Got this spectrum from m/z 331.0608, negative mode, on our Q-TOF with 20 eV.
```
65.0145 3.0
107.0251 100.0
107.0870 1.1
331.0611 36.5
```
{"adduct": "[M-H]-", "formula": "C15H13ClN4O3", "rdbe": "11", "smiles": "Cc1c(Cl)cccc1NC(=O)c1nn(C)c(=O)c2noc(C)c12", "name": "N-(3-chloro-2-methylphenyl)-3,6-dimethyl-7-oxo-6H,7H-[1,2]oxazolo[3,4-d]pyridazine-4-carboxamide"}
